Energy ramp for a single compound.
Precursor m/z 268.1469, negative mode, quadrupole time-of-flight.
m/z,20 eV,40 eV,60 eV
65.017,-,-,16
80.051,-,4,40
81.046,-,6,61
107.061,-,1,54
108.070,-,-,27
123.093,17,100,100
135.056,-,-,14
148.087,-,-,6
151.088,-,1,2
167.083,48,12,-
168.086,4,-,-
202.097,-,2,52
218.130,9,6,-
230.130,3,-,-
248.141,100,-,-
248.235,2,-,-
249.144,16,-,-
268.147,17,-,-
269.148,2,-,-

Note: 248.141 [C13H18N3O2-] is the top peak at low CE, replaced by 123.093 [C7H11N2-] once the energy is high.
- Adduct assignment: [M-H]-
- Write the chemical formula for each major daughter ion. 248.141 C13H18N3O2-; 202.097 C11H12N3O-; 135.056 C7H7N2O-; 123.093 C7H11N2-; 108.070 C6H8N2-; 107.061 C6H7N2-
- What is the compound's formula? C13H20FN3O2
- Tentative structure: CC(C)(C)c1cc(C(=O)N2CC(F)CC2CO)[nH]n1
- Library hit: [(2S,4S)-1-(3-tert-butyl-1H-pyrazole-5-carbonyl)-4-fluoropyrrolidin-2-yl]methanol
